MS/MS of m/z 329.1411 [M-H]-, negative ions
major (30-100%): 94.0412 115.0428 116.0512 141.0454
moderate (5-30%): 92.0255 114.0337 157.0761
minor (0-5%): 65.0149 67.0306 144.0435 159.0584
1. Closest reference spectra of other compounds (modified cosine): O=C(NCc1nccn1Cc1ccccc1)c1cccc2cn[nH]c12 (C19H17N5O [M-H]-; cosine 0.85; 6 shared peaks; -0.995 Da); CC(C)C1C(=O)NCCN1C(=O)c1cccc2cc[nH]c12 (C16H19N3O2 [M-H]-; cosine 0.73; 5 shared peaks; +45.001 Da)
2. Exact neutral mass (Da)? 330.1481
3. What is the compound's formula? C20H18N4O
4. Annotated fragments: 141.0454 C9H5N2-, 116.0512 C8H6N-, 115.0428 C8H5N-, 114.0337 C8H4N-, 94.0412 C4H4N3-
5. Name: N-[(1-benzyl-1H-imidazol-2-yl)methyl]-1H-indole-7-carboxamide
6. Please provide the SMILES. O=C(NCc1nccn1Cc1ccccc1)c1cccc2cc[nH]c12
7. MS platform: Bruker timsTOF Pro 2
8. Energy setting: 60 eV
9. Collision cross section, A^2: 174.8
